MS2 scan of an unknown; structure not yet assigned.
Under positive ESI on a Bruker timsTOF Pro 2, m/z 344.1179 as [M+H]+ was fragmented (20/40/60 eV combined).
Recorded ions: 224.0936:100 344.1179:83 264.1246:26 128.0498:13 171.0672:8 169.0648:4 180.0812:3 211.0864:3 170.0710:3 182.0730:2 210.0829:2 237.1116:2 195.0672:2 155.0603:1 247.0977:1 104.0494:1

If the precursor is [M+H]+, then M = 344.1179 - 1.0073 = 343.1106 Da.
Taking C16H17N5O2S from the 70 candidates at 10 ppm (+1.0 ppm error, RDBE 11).
Interpreting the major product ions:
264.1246 C15H14N5+, loss of CH4O2S
224.0936 C12H10N5+, loss of C4H8O2S
171.0672 C9H7N4+, loss of C7H11NO2S
The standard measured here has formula C16H17N5O2S and structure CS(=O)(=O)C1CCN(c2cc(-c3ccccc3)nc3ncnn23)C1.
